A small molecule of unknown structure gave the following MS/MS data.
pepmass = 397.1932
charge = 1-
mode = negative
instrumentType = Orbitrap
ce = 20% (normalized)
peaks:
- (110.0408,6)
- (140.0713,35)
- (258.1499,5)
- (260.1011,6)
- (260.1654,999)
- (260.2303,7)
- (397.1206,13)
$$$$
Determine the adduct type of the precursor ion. [M-H]-
Identify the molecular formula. C23H27FN2O3
Which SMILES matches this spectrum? CCC(C(=O)NC1CCCC(OC(=O)Nc2ccc(F)cc2)C1)c1ccccc1
